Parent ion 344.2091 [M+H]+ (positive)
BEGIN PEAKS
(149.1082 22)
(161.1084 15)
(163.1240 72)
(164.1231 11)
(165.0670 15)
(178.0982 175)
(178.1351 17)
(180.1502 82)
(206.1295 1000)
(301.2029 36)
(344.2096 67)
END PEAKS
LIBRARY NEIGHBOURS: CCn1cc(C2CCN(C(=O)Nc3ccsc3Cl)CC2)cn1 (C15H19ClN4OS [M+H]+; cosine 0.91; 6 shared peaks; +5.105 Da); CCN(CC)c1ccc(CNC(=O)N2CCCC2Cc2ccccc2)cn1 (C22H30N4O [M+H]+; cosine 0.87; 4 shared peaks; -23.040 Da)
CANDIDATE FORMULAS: C17H30ClN3O2 (-2.4 ppm), C18H25N5O2 (+2.9 ppm), C14H30FNO7 (+3.5 ppm), C11H30FN7S2 (+8.8 ppm), C12H30ClN5O4 (+9.3 ppm); 27 CHNOPSFCl formulas within 10 ppm
FORMULA: C18H25N5O2
PRECURSOR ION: C18H26N5O2+
FRAGMENTS: 206.1295 C11H16N3O+, 180.1502 C10H18N3+, 178.0982 C9H12N3O+
GROUPS: urea; piperidine; pyrazole
SMILES: n1oc(C2CC2)c(NC(=O)N2CCC(c3cnn(CC)c3)CC2)c1C
INSTRUMENT: Bruker timsTOF Pro 2
COLLISION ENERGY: 20 eV
CCS: 189.1
